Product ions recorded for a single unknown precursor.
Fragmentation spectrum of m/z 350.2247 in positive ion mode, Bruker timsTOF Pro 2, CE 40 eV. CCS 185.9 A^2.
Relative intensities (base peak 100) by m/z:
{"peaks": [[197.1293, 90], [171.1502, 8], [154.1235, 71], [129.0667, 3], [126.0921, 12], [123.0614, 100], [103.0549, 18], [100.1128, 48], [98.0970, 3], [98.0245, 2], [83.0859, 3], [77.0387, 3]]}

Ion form [M+H]+; neutral M computed as 350.2247 - 1.0073 = 349.2174.
10 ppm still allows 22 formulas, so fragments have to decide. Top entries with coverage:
C16H29F2N3O3 -0.8 ppm, 66%
C19H28FN3O2 +2.5 ppm, 100%
C11H27N9O4 -3.4 ppm, 66%
C12H25F2N9O +6.9 ppm, 69%
Under C19H28FN3O2, m/z 129.0667 reads as C5H9N2O2+; under C12H25F2N9O it has no valid formula.
C19H28FN3O2 (+2.5 ppm, RDBE 7) gives the best fit to the product ions.
Which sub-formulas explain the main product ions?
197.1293 C10H17N2O2+, loss of C9H12FN
154.1235 C9H16NO+, loss of C10H13FN2O
126.0921 C7H12NO+, loss of C12H17FN2O
123.0614 C8H8F+, loss of C11H21N3O2
100.1128 C6H14N+, loss of C13H15FN2O2
Explained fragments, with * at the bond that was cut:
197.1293 *C(=O)NCCC(=O)N1CCCCCC1
154.1235 *CCC(=O)N1CCCCCC1
126.0921 *C(=O)N1CCCCCC1
123.0614 *C(C)c1ccccc1F
The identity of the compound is O=C(CCNC(=O)N(C)C(C)c1ccccc1F)N1CCCCCC1, formula C19H28FN3O2.
